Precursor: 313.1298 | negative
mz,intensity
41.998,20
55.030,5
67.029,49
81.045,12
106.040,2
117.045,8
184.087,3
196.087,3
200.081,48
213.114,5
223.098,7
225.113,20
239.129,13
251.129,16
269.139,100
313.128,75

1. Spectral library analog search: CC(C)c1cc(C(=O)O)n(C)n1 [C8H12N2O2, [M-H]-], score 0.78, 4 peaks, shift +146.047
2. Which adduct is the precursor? [M-H]-
3. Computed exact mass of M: 314.1379
4. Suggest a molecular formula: C16H18N4O3
5. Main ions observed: 269.139 C15H17N4O-; 251.129 C15H15N4-; 239.129 C14H15N4-; 225.113 C13H13N4-; 200.081 C11H10N3O-
6. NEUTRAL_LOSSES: CO2 (carbon dioxide) to 269.139
7. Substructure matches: carboxylic acid, aniline nitrogen, benzene ring, morpholine, pyrimidine
8. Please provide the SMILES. Cc1cc(Nc2ccccc2C(=O)O)nc(N2CCOCC2)n1
9. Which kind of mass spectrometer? Orbitrap ID-X
10. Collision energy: merged NCE 20/30/60
